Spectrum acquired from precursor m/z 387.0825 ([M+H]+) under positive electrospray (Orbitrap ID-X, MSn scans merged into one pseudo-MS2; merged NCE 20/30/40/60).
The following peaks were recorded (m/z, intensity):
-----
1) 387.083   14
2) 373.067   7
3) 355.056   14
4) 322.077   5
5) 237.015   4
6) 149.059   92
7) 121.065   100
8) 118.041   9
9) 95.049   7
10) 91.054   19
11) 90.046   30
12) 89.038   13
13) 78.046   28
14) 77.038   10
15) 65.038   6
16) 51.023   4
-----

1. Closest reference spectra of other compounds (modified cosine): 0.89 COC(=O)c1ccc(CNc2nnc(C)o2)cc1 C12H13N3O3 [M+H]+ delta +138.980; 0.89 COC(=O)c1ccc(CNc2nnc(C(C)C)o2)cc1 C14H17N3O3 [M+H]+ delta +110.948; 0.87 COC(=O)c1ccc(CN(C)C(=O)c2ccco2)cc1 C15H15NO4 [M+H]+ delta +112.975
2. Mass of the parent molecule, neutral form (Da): 386.0759
3. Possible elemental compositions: C11H19F4O8P (-0.4 ppm), C14H11ClN10O2 (-0.7 ppm), C11H15Cl2F3N8 (+0.9 ppm), C19H18N2O3S2 (-1.7 ppm), C20H19O4PS (+2.7 ppm); 99 CHNOPSFCl formulas within 5 ppm
4. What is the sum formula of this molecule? C19H18N2O3S2
5. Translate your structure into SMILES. COC(=O)c1ccc(CSc2nc3sc4c(c3c(=O)n2C)CCC4)cc1
